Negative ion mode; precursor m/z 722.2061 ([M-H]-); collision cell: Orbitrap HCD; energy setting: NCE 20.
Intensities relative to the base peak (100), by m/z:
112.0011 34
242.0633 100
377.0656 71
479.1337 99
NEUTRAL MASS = 723.2139
FORMULA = C34H36F3NO13
FRAGMENTS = 479.1337 C26H23O9-; 377.0656 C21H13O7-; 112.0011 C2HF3NO-
CLASS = Anthracyclines
SMILES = CCCCC(=O)OCC(=O)C1(O)Cc2c(O)c3c(c(O)c2C(OC2CC(NC(=O)C(F)(F)F)C(O)C(C)O2)C1)C(=O)c1c(OC)cccc1C3=O
NAME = Valrubicin
